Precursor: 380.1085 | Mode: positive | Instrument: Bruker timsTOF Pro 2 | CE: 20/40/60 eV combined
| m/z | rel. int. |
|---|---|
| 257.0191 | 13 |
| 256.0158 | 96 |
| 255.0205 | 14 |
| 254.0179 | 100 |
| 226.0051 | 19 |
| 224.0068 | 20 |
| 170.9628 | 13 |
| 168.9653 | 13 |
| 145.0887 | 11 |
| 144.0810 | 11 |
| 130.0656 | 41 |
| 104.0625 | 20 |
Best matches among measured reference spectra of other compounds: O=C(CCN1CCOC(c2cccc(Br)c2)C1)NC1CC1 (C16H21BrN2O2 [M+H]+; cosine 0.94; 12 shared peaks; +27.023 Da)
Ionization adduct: [M+H]+
State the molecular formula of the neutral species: C16H22BrN5O
Compound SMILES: c1(Br)ccc(C2CN(Cc3nnnn3CCCC)CCO2)cc1
